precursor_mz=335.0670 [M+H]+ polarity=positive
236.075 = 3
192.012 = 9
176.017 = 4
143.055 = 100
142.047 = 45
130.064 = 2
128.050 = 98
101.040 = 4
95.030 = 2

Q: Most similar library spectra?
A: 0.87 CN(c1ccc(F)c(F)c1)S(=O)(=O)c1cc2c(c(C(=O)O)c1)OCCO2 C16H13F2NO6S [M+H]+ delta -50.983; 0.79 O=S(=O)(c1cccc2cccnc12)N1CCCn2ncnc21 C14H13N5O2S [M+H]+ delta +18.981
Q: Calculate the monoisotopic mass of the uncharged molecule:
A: 334.0588
Q: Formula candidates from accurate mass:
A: C12H24Cl2O2S2 (+0.7 ppm), C16H12F2N2O2S (+2.9 ppm), C10H15Cl2F3N4O (+6.7 ppm), C12H19N2O3PS2 (+6.7 ppm), C9H15ClF3N4O2P (+7.2 ppm); 107 CHNOPSFCl formulas within 10 ppm
Q: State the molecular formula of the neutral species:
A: C16H12F2N2O2S
Q: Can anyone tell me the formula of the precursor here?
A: C16H13F2N2O2S+
Q: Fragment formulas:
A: 192.012 C9H6NO2S+, 142.047 C7H6F2N+
Q: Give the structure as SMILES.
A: Fc1ccc(F)cc1N(C)S(=O)(=O)c1cccc2cccnc12
Q: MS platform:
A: Bruker timsTOF Pro 2
Q: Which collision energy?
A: 40 eV
Q: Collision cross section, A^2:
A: 164.1
